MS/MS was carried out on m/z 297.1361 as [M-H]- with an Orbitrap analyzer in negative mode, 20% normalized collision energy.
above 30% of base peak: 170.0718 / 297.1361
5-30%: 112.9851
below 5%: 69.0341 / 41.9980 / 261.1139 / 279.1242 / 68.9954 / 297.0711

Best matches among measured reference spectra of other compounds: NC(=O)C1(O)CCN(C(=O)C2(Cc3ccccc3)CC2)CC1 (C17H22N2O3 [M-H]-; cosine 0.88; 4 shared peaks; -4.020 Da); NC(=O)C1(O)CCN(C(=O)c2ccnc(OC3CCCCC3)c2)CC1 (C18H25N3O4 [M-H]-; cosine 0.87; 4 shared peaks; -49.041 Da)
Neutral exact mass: 298.1430
Formulas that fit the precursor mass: C8H20ClFN8O (+0.4 ppm), C9H18N10S (-1.0 ppm), C16H18N4O2 (+1.3 ppm), C10H24Cl2N6 (-1.9 ppm); 14 CHNOPSFCl formulas within 5 ppm
What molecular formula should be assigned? C16H18N4O2
What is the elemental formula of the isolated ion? C16H17N4O2-
Interpret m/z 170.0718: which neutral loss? C6H9NO2
Can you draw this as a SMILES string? NC(=O)C1(O)CCN(c2ccnc(-c3ccccc3)n2)CC1
